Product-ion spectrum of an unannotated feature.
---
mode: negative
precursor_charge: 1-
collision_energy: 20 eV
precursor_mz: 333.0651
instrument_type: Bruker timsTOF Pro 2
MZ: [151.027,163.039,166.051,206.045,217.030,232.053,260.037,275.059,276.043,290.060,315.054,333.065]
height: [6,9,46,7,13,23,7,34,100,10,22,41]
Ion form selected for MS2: [M-H]-
What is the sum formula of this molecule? C16H15ClN2O4
In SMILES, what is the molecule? COc1cccc(C(N)=O)c1OCC(=O)Nc1ccc(Cl)cc1
